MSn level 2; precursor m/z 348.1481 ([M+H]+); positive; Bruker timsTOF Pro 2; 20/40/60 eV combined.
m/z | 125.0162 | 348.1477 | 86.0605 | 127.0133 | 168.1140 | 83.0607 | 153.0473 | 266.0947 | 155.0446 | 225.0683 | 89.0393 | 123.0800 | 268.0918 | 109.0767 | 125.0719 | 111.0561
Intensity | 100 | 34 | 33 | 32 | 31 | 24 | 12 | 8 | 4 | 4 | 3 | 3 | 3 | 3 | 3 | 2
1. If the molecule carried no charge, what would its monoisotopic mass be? 347.1401
2. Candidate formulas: C14H23FN3O4P (-0.6 ppm), C18H22ClN3O2 (+2.2 ppm), C10H26ClN5O4S (+4.1 ppm), C9H26N5O5PS (+4.6 ppm); 66 CHNOPSFCl formulas within 10 ppm
3. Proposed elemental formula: C18H22ClN3O2
4. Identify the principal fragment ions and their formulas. 266.0947 C14H17ClNO2+, 225.0683 C12H14ClO2+, 168.1140 C8H14N3O+, 153.0473 C9H10Cl+, 125.0162 C7H6Cl+, 89.0393 C7H5+, 86.0605 C4H8NO+, 83.0607 C4H7N2+
5. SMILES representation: c1ccc(CC(C)C(=O)N2CCOC(c3cnn(C)c3)C2)cc1Cl
